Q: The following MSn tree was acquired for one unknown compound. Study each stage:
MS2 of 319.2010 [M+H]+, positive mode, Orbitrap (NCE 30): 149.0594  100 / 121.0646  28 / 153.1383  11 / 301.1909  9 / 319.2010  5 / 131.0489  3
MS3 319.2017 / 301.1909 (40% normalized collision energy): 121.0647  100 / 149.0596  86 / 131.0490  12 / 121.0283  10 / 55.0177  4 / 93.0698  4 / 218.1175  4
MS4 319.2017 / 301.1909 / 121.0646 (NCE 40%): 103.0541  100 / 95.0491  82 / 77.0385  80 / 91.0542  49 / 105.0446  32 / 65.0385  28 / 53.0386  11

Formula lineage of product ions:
C18H27N2O3+, minus H2O gives C18H25N2O2+, minus C10H16N2O gives C8H9O+
FORMULA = C18H26N2O3
SMILES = CCOc1ccccc1C(=O)N1CCN(CC(O)C2CC2)CC1
